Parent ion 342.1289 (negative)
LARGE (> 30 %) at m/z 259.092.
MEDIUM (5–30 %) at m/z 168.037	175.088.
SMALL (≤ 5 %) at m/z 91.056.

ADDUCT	[M-H]-
FORMULA	C18H21N3O2S
PRECURSOR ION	C18H20N3O2S-
FRAGMENTS	259.092 C14H15N2OS-; 175.088 C10H11N2O-; 168.037 C7H8N2OS-; 91.056 C7H7-
RDBE	10
GROUPS	amide, urea, benzene ring, thiophene
NAME	2-[(cyclopropylcarbamoyl)amino]-N-[2-phenyl-1-(thiophen-2-yl)ethyl]acetamide
SMILES	O=C(CNC(=O)NC1CC1)NC(Cc1ccccc1)c1cccs1
INSTRUMENT	Bruker timsTOF Pro 2
COLLISION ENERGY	20/40/60 eV combined
CCS	184.3
